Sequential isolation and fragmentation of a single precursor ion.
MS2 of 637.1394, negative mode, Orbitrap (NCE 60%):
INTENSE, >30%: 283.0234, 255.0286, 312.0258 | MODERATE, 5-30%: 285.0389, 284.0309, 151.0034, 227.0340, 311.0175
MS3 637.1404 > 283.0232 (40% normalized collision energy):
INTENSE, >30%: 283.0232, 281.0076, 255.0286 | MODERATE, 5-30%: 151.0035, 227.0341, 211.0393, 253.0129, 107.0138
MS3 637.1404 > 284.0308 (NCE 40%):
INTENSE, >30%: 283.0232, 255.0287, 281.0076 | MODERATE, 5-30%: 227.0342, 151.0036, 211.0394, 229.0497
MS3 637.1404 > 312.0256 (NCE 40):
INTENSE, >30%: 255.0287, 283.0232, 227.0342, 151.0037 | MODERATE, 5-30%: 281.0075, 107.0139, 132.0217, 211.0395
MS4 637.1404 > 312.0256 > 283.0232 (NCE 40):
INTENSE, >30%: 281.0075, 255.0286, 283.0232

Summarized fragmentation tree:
C28H29O17- -(C13H22O11)-> C15H7O6-
C28H29O17- -(C13H21O11)-> C15H8O6-
C28H29O17- -(C12H21O10)-> C16H8O7- -(CHO)-> C15H7O6-
1. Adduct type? [M-H]-
2. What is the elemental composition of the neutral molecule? C28H30O17
3. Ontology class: Flavonoid glycosides
4. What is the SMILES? O=c1c(OC2OC(CO)C(O)C(O)C2OC2OC(CO)C(O)C(O)C2O)c(-c2ccc(O)cc2)oc2cc3c(c(O)c12)OCO3
